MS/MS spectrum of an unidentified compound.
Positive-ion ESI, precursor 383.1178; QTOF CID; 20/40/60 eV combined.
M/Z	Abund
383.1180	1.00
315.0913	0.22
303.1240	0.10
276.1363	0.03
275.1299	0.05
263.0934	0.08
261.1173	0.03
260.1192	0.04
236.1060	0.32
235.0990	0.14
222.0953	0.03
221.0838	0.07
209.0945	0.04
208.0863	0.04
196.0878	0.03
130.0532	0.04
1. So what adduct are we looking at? [M+H]+
2. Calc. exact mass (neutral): 382.1100
3. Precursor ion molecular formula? C19H19N4O3S+
4. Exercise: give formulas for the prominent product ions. 315.0913 C15H15N4O2S+; 303.1240 C18H15N4O+; 275.1299 C17H15N4+; 263.0934 C15H11N4O+; 235.0990 C14H11N4+
5. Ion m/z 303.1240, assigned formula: C18H15N4O+
6. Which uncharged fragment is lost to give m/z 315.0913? C4H4O
7. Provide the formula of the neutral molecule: C19H18N4O3S
8. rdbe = 13
9. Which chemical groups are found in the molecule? amide, aniline nitrogen, benzene ring, pyrimidine
10. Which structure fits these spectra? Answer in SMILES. CS(=O)(=O)c1ccc2ncnc(Nc3ccc(NC(=O)C4CC4)cc3)c2c1
